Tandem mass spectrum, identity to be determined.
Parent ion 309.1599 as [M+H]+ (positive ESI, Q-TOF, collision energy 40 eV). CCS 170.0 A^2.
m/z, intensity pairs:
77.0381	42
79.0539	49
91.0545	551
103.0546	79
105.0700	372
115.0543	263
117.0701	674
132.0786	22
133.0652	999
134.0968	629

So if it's [M+H]+, the molecule itself is 309.1599 - 1.0073 = 308.1526 Da.
10 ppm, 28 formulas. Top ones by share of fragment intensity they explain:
C19H20N2O2 +0.5 ppm, 98%
C16H21FN2O3 -3.2 ppm, 99%
C12H17FN8O +5.5 ppm, 99%
C19H20N2O2 and C16H21FN2O3 explain the fragments about equally well. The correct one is C19H20N2O2 (+0.5 ppm, RDBE 11).
Taking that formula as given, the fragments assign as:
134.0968 C9H12N+, loss of C10H9NO2
133.0652 C9H9O+, loss of C10H12N2O
117.0701 C9H9+, loss of C10H12N2O2
115.0543 C9H7+, loss of C10H14N2O2
105.0700 C8H9+, loss of C11H12N2O2
103.0546 C8H7+, loss of C11H14N2O2
91.0545 C7H7+, loss of C12H14N2O2; benzyl/tropylium
Each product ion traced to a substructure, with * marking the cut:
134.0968 *NC1CC1c1ccccc1
133.0652 *C1c2ccccc2CC1O
117.0701 *C1CC1c1ccccc1
115.0543 *C1CC1c1ccccc1
Final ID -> O=C(NC1CC1c1ccccc1)NC1c2ccccc2CC1O | C19H20N2O2
Without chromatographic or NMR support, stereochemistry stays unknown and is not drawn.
